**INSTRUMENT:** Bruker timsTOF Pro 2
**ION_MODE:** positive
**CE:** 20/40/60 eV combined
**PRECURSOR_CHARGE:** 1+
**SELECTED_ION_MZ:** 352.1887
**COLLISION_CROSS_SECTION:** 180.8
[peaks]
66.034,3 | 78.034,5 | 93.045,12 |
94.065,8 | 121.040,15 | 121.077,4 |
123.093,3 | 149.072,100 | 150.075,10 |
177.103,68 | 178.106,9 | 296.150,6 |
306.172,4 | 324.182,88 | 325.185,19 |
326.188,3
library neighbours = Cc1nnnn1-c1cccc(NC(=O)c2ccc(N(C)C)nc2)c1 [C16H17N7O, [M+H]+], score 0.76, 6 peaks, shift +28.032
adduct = [M+H]+
formula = C18H21N7O
smiles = CCN(CC)c1ccc(C(=O)Nc2ccc(C)c(-n3cnnn3)c2)cn1
